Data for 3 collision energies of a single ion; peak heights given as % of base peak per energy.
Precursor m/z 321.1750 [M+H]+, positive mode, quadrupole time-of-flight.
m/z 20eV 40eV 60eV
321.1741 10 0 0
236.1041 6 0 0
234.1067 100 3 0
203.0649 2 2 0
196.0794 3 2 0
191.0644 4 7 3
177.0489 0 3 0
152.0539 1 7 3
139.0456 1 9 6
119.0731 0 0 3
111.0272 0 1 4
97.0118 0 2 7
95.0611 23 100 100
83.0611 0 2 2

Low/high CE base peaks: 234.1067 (C12H16N3S+) / 95.0611 (C5H7N2+).
Fragments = 234.1067 C12H16N3S+, 95.0611 C5H7N2+
Formula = C16H24N4OS
Name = methyl[(1-methyl-1H-imidazol-2-yl)methyl][2-(morpholin-4-yl)-2-(thiophen-2-yl)ethyl]amine
Smiles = CN(Cc1nccn1C)CC(c1cccs1)N1CCOCC1
